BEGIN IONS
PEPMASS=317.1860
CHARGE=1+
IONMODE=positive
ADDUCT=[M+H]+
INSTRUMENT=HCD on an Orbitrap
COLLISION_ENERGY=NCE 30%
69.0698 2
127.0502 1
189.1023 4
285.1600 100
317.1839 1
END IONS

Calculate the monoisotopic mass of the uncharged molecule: 316.1787. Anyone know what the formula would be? C18H24N2O3. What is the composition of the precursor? C18H25N2O3+. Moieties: amide, lactam, methoxy, benzene ring. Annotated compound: N-[1-(2-METHOXYETHYL)-2-OXO-1,2,3,4-TETRAHYDROQUINOLIN-6-YL]CYCLOPENTANECARBOXAMIDE. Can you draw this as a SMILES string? COCCN1C(=O)CCc2cc(NC(=O)C3CCCC3)ccc21.
